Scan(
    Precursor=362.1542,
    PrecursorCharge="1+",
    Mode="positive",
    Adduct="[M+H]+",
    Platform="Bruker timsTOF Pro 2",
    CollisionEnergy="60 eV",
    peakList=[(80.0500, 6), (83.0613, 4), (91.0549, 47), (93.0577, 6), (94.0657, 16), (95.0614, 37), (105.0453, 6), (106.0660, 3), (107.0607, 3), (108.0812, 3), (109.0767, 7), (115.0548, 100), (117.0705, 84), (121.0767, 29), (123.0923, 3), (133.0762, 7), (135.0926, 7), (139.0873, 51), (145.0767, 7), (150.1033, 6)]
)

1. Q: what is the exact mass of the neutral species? 361.1460
2. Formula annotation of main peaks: 145.0767 C9H9N2+, 139.0873 C7H11N2O+, 121.0767 C7H9N2+, 117.0705 C9H9+, 115.0548 C9H7+, 95.0614 C5H7N2+, 94.0657 C6H8N+, 91.0549 C7H7+
3. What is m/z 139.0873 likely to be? C7H11N2O+
4. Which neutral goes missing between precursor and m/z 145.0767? C9H15NO3S
5. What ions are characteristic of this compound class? 91.0549 = benzyl/tropylium
6. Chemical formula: C18H23N3O3S
7. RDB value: 9
8. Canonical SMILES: Cn1cc(C2CN(S(=O)(=O)c3ccc4c(c3)CCC4)CC2CO)cn1
